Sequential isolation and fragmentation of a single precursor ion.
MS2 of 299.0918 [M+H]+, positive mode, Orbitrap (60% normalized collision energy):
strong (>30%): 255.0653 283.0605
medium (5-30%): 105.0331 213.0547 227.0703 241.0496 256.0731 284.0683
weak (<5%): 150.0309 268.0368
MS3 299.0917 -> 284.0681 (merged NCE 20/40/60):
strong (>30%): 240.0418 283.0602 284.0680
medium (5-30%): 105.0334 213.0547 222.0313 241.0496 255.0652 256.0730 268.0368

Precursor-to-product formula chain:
C17H15O5+ -(CH3)-> C16H12O5+
FORMULA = C17H14O5
NP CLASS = Shikimates and Phenylpropanoids > Flavonoids > Flavonols
NAME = 5-Hydroxy-3,7-dimethoxyflavone
SMILES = COc1cc(O)c2c(=O)c(OC)c(-c3ccccc3)oc2c1
REPORTED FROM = Kaempferia parviflora, Heliotropium stenophyllum, Heliotropium pycnophyllum, Heliotropium megalanthum, among others
